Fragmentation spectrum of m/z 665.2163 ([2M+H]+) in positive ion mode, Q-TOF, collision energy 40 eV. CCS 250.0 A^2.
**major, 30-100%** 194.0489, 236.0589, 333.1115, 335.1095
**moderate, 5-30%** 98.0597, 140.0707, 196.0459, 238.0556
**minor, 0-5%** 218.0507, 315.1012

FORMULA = C16H17ClN4O2
FRAGMENTS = 333.1115 C16H18ClN4O2+, 236.0589 C11H11ClN3O+, 140.0707 C7H10NO2+, 98.0597 C5H8NO+
GROUPS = amide, lactam, benzene ring, pyrazole, aryl chloride
SMILES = O=C(CC1CCCC(=O)N1)Nc1ccn(-c2ccc(Cl)cc2)n1
